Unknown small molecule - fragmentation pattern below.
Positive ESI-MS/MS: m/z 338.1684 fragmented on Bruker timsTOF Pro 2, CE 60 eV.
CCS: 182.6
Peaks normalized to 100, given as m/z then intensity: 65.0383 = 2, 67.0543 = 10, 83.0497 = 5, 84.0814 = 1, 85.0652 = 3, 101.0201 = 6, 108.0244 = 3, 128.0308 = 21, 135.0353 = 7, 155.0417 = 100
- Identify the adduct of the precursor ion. [M+H]+
- what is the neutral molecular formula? C17H21F2N3O2
- Inferred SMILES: CC(C)C(C(=O)NC1CCOCC1)n1cnc2cc(F)c(F)cc21
